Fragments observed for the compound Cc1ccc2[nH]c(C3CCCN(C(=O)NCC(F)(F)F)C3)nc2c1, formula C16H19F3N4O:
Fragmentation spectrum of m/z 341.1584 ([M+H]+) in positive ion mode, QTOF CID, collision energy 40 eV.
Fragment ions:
242.1291 100 C14H16N3O+
199.1233 19 C13H15N2+
159.0920 12 C10H11N2+
216.1504 11
186.1153 10 C12H14N2+
187.1228 9 C12H15N2+
213.1025 7 C13H13N2O+
185.1080 7
145.0763 6 C9H9N2+
147.0917 6 C9H11N2+
173.1072 4 C11H13N2+
146.0833 3 C9H10N2+
